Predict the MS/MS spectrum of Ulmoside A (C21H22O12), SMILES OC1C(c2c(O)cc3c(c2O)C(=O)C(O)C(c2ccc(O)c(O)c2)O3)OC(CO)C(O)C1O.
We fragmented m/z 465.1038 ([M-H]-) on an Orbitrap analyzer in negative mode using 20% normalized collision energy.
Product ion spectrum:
#Peak m/z|Int.|label
167.0349|6|C8H7O4-
317.0650|2|C16H13O7-
327.0491|6|C17H11O7-
345.0592|100|C17H13O8-
375.0701|20|C18H15O9-
465.1013|4|C21H21O12-
